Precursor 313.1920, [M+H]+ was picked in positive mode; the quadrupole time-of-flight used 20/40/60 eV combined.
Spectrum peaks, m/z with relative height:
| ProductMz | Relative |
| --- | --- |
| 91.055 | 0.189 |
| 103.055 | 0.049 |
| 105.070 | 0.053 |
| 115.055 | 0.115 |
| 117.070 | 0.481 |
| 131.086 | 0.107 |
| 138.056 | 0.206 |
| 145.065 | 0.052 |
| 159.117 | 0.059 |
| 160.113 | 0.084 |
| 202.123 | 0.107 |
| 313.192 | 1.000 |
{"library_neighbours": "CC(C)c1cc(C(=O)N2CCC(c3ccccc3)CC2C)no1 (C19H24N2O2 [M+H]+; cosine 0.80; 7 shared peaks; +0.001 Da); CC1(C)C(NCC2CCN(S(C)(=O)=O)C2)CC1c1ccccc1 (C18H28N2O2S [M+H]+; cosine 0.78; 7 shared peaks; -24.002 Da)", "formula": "C19H24N2O2", "groups": "amide; benzene ring; piperidine", "smiles": "CC(C)c1cc(C(=O)N2CCC(C)(c3ccccc3)CC2)no1"}
